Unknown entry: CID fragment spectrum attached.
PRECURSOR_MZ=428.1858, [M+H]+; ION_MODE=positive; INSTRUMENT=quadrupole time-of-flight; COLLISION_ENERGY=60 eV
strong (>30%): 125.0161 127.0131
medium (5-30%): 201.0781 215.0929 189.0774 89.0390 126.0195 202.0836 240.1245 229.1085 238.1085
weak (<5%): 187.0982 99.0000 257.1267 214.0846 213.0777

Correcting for [M+H]+, the parent compound comes out at 428.1858 - 1.0073 = 427.1785 Da.
Mass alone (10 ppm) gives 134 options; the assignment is C22H26ClN5O2, error +2.4 ppm, RDBE 12.
Going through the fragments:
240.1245 C13H14N5+, loss of C9H13ClO2
238.1085 C13H12N5+, loss of C9H15ClO2
229.1085 C12H13N4O+, loss of C10H14ClNO
215.0929 C11H11N4O+, loss of C11H16ClNO
213.0777 C11H9N4O+, loss of C11H18ClNO
189.0774 C9H9N4O+, loss of C13H18ClNO
187.0982 C10H11N4+, loss of C12H16ClNO2
125.0161 C7H6Cl+, loss of C15H21N5O2; chlorobenzyl
89.0390 C7H5+, loss of C15H22ClN5O2
These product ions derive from CCOC(=O)c1cnc2c(c(C)nn2C)c1N1CCN(Cc2ccc(Cl)cc2)CC1, molecular formula C22H26ClN5O2.
